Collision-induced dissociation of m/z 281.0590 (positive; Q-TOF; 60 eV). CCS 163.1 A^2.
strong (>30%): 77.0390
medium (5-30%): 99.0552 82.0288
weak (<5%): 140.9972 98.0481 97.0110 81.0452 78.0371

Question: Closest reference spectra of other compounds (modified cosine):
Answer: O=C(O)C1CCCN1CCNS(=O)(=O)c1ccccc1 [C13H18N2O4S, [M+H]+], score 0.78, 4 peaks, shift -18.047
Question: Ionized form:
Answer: [M+H]+
Question: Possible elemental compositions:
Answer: C12H12N2O4S (-0.2 ppm), C12H10ClFN4O (-3.5 ppm), C8H12N2O9 (-9.1 ppm); 52 CHNOPSFCl formulas within 10 ppm
Question: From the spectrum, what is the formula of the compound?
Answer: C12H12N2O4S
Question: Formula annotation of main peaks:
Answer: 99.0552 C4H7N2O+; 98.0481 C4H6N2O+; 82.0288 C4H4NO+; 77.0390 C6H5+
Question: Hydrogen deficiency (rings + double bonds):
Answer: 8
Question: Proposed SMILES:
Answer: Cc1cc(NC(=O)CS(=O)(=O)c2ccccc2)on1
Question: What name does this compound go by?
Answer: 2-(benzenesulfonyl)-N-(3-methyl-1,2-oxazol-5-yl)acetamide
